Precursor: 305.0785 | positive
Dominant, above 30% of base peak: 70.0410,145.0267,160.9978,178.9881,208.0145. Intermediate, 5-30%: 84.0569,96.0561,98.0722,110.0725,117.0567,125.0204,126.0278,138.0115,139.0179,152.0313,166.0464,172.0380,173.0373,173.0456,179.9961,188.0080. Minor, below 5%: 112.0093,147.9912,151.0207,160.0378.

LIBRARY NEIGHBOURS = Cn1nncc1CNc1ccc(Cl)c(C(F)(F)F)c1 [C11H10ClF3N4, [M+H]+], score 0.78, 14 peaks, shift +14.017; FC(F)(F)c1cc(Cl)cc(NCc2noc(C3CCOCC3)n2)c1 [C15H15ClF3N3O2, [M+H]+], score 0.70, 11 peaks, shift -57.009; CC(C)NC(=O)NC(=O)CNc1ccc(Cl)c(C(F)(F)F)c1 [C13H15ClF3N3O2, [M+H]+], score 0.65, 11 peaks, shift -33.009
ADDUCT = [M+H]+
NEUTRAL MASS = 304.0703
FORMULA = C12H12ClF3N4
PRECURSOR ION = C12H13ClF3N4+
FRAGMENTS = 208.0145 C8H6ClF3N+, 178.9881 C7H3ClF3+, 70.0410 C2H4N3+
SMILES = CCn1nncc1CNc1ccc(Cl)c(C(F)(F)F)c1
INSTRUMENT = Bruker timsTOF Pro 2
COLLISION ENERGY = 60 eV
